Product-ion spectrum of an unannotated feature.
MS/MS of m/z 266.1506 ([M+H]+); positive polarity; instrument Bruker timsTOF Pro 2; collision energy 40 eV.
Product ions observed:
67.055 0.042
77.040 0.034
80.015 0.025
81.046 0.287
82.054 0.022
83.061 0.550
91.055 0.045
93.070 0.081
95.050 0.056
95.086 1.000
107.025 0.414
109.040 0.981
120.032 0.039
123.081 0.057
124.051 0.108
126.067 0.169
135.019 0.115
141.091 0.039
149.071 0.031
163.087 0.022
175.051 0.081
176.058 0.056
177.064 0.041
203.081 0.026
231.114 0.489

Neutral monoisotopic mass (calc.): 265.1426. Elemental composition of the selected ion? C13H20N3O3+. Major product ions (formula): 231.114 C13H15N2O2+, 135.019 C6H3N2O2+, 126.067 C5H8N3O+, 109.040 C5H5N2O+, 107.025 C5H3N2O+, 95.086 C7H11+, 83.061 C4H7N2+, 81.046 C4H5N2+. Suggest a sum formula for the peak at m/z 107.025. C5H3N2O+. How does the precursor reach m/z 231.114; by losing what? H5NO. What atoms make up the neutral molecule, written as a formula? C13H19N3O3. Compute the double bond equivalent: 6. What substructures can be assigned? amide. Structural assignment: c1c(NC(=O)C2CCOC(CC)C2)c[nH]c1C(N)=O.
